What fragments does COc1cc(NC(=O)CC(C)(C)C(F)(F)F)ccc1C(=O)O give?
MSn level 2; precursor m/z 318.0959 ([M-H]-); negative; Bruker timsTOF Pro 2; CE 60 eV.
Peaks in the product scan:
134.025  100 C7H4NO2-; 107.038  52 C6H5NO-; 91.019  8 C6H3O-; 122.061  6 C7H8NO-; 68.995  3 CF3-; 148.040  3 C8H6NO2-; 178.015  2 C8H4NO4-
Collision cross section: 170.3
